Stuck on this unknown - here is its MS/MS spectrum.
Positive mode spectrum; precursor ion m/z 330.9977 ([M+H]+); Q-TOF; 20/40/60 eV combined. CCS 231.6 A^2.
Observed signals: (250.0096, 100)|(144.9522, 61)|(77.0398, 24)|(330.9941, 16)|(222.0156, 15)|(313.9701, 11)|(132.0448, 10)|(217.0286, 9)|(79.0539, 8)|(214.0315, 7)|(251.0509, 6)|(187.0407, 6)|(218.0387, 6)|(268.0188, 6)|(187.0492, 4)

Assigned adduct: [M+H]+. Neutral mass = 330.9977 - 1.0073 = 329.9904 Da.
The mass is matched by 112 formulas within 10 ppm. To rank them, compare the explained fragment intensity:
C10H5ClF2N6OS +0.6 ppm, 100%
C12H11ClN2O3S2 +1.4 ppm, 100%
C11H11N2O4PS2 +1.9 ppm, 100%
Equal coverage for C12H11ClN2O3S2 and C11H11N2O4PS2 in the MS/MS; the formula we report is C12H11ClN2O3S2 (+1.4 ppm, RDBE 8).
Reading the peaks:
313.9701 C12H9ClNO3S2+, loss of ammonia (H3N)
250.0096 C12H9ClNOS+, loss of H3NO2S
222.0156 C11H9ClNS+, loss of CH3NO3S
214.0315 C12H8NOS+, loss of ClH4NO2S
132.0448 C8H6NO+, loss of C4H6ClNO2S2
77.0398 C6H5+, loss of C6H7ClN2O3S2; phenyl
Result: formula C12H11ClN2O3S2, SMILES Cc1ccc(NC(=O)c2sccc2Cl)cc1S(N)(=O)=O
Other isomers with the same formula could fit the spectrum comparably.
